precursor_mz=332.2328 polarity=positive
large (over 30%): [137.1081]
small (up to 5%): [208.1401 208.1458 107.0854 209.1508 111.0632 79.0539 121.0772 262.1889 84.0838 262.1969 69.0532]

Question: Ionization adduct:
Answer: [M+H]+
Question: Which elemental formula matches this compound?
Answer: C19H29N3O2
Question: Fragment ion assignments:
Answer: 137.1081 C8H13N2+
Question: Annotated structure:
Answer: CCN(CC)C(=O)c1cccc(NC(=O)CN2CCCCC2C)c1
Question: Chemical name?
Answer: N,N-diethyl-3-[2-(2-methylpiperidin-1-yl)acetamido]benzamide
Question: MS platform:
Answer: Bruker timsTOF Pro 2
Question: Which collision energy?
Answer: 40 eV
Question: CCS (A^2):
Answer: 184.6
